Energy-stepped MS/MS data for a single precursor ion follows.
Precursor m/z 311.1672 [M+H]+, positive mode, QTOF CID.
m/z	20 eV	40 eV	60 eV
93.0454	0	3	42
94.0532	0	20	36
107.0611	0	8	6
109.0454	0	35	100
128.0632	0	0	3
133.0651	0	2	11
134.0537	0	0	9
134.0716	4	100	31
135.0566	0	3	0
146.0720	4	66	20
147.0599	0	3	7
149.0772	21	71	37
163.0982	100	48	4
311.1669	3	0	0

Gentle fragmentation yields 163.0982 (C8H11N4+) as the main ion, while stronger fragmentation makes 109.0454 (C7H6F+) the main ion.
1. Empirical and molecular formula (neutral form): C18H19FN4
2. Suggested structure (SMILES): c1c(F)ccc2c1C(NCCc1nnc3ccccn13)CCC2
3. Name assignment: 7-fluoro-N-(2-{[1,2,4]triazolo[4,3-a]pyridin-3-yl}ethyl)-1,2,3,4-tetrahydronaphthalen-1-amine
